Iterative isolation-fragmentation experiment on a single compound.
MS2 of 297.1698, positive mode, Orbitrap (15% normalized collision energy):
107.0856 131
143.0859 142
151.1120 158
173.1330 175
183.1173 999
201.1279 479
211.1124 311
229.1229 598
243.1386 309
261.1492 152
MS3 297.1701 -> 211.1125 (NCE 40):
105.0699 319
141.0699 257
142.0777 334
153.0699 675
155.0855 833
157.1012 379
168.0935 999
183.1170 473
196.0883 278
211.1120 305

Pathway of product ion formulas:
C16H25O5+ -(CH10O4)-> C15H15O+
Fragmented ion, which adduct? [M+H]+
Neutral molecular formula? C16H24O5
Class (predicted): Sesquiterpenoids
Anyone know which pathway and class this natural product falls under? Terpenoids / Sesquiterpenoids / Elemane sesquiterpenoids
Q: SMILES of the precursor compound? C=CC1(C)CC(O)C(C(=C)C(=O)OC)C(O)C1C(=C)CO
What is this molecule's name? METHYL 2-[4-ETHENYL-2,6-DIHYDROXY-3-(3-HYDROXYPROP-1-EN-2-YL)-4-METHYLCYCLOHEXYL]PROP-2-ENOATE
